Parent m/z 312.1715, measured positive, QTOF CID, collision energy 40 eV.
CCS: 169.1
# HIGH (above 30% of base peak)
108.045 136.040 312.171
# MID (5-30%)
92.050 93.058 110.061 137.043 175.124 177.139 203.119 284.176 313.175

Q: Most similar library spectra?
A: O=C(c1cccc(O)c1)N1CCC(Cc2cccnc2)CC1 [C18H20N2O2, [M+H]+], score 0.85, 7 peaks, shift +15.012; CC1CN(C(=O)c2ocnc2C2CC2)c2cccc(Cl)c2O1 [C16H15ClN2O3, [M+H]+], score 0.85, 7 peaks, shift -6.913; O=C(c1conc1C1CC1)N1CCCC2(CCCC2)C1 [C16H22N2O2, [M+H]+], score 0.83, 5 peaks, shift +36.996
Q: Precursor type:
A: [M+H]+
Q: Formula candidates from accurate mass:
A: C10H23ClFN7O (+1.8 ppm), C18H21N3O2 (+2.7 ppm), C17H26ClNO2 (-3.2 ppm), C13H22ClN7 (+5.5 ppm), C15H25N3O2S (-8.1 ppm); 25 CHNOPSFCl formulas within 10 ppm
Q: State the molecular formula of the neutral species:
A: C18H21N3O2
Q: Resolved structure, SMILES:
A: Cc1cc(C(=O)N2CCC(Cc3cccnc3)CC2)cc(O)n1
